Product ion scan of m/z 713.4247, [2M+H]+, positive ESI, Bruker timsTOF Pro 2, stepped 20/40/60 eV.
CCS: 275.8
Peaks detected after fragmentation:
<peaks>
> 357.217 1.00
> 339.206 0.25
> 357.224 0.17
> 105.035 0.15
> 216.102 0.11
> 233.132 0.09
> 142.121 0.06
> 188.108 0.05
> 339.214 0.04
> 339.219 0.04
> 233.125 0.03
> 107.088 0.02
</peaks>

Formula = C21H28N2O3
Fragments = 357.217 C21H29N2O3+, 339.206 C21H27N2O2+, 105.035 C7H5O+
Diagnostic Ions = 105.035 = benzoyl
Smiles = C1CCCC12C(O)CCN2C(=O)C1CCN(C(=O)c2ccccc2)CC1
Name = 1-(1-benzoylpiperidine-4-carbonyl)-1-azaspiro[4.4]nonan-4-ol
